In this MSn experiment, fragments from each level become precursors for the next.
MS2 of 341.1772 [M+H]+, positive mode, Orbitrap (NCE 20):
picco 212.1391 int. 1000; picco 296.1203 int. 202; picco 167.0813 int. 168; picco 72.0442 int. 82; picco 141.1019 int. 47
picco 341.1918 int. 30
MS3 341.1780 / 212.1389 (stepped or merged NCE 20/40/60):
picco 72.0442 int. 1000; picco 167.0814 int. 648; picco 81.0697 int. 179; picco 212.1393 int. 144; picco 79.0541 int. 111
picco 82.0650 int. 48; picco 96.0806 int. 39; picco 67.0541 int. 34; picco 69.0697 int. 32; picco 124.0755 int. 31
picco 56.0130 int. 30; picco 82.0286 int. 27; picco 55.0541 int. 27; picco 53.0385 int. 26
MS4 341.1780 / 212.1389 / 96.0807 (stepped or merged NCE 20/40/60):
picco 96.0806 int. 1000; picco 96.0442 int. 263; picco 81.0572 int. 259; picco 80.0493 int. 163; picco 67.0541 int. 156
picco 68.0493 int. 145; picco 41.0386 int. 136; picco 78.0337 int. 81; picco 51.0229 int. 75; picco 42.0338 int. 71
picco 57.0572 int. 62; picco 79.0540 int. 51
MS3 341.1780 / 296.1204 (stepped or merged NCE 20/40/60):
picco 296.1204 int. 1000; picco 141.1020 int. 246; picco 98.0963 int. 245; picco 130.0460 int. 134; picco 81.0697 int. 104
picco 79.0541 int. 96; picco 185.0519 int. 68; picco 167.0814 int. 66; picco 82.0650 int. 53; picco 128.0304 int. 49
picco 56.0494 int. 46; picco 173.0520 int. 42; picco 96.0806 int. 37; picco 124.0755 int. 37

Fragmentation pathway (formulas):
C16H23F2N4O2+, minus C6H5F2N gives C10H18N3O2+, minus C4H8N2O2 gives C6H10N+
C16H23F2N4O2+, minus C2H7N gives C14H16F2N3O2+
Provide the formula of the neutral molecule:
C16H22F2N4O2
Which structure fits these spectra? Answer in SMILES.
CN(C)C(=O)N1CCC(CNC(=O)Nc2c(F)cccc2F)CC1
